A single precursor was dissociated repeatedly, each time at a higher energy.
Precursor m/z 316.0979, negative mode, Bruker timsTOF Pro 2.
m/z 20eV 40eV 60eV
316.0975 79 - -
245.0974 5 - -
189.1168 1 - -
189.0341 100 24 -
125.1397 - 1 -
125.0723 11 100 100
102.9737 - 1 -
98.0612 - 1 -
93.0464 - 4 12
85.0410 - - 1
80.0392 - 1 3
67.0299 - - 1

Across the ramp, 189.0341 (C6H9N2O3S-) is the base peak at the low end and 125.0723 (C6H9N2O-) at the high end.
Give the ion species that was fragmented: [M-H]-. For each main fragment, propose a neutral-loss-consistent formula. 189.0341 C6H9N2O3S-; 125.0723 C6H9N2O-; 93.0464 C5H5N2-. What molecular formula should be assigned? C12H19N3O5S. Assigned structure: COCCn1cc(S(=O)(=O)N2CCCCC2C(=O)O)cn1.
